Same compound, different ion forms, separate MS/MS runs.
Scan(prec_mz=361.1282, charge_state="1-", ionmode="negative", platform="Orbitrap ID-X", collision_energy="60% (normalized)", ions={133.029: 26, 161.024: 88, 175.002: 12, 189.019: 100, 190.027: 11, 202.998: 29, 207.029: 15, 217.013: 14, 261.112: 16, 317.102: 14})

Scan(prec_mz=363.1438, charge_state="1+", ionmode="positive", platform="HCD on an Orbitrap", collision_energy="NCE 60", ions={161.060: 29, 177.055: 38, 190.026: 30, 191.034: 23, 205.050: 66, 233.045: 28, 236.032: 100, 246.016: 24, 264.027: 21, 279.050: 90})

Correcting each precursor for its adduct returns 362.1355 from 361.1282 as [M-H]-; 362.1365 from 363.1438 as [M+H]+.
Question: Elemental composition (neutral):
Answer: C19H22O7
Question: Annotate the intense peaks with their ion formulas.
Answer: from the [M-H]- precursor, 317.102 C17H17O6-, 261.112 C15H17O4-, 217.013 C11H5O5-, 190.027 C10H6O4-, 189.019 C10H5O4-
Question: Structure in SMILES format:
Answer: O(C)c1cc2cc(C(=O)OCCCCCC)cc(=O)c(O)c2c(O)c1O
Question: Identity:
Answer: CU-CPT22
